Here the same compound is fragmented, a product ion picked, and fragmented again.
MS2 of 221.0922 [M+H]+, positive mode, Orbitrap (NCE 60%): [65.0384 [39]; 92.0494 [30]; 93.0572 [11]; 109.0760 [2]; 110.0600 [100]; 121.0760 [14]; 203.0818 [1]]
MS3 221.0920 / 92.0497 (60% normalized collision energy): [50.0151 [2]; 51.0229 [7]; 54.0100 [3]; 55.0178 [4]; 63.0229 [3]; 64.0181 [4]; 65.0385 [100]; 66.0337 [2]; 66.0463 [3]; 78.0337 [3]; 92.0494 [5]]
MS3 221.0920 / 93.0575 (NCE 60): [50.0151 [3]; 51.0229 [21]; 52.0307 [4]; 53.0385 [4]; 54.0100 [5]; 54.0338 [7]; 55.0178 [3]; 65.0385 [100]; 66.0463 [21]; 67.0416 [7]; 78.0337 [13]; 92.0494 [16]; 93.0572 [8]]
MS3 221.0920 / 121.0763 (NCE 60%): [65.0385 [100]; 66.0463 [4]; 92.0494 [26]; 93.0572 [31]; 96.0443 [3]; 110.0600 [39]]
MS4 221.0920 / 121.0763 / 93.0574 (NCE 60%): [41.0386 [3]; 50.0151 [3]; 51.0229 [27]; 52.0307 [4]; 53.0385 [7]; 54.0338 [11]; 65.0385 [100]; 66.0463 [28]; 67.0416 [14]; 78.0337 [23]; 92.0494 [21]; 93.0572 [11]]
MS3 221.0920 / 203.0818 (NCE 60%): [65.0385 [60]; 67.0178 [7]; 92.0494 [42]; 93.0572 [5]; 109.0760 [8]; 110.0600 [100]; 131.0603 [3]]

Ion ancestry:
C11H13N2O3+, minus C5H7NO3 gives C6H6N+
C11H13N2O3+, minus C5H6NO3 gives C6H7N+
C11H13N2O3+, minus C4H4O3 gives C7H9N2+, minus CH2N gives C6H7N+
C11H13N2O3+, minus H2O gives C11H11N2O2+
FORMULA: C11H12N2O3
SMILES: c1ccnc(CN2CC(C(=O)O)CC2=O)c1
